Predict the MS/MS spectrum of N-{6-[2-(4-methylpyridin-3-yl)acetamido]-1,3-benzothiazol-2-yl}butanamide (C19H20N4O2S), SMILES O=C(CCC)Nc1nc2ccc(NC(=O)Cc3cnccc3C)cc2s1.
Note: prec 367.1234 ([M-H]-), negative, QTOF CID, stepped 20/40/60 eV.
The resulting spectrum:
# S (>30%)
164.0052 297.0822 367.1241
# M (5-30%)
136.0108 163.0212 190.0084 270.0710
# W (<5%)
137.0184 162.0128
CCS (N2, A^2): 194.0
